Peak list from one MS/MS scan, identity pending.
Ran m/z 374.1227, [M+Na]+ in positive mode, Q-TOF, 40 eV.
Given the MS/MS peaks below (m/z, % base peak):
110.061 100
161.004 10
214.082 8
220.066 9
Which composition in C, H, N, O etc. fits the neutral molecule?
C18H17N5O3
What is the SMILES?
O=C(c1ccccc1)N1CCC(Cn2c(-c3cnccn3)noc2=O)C1
Chemical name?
4-[(1-benzoylpyrrolidin-3-yl)methyl]-3-(pyrazin-2-yl)-4,5-dihydro-1,2,4-oxadiazol-5-one
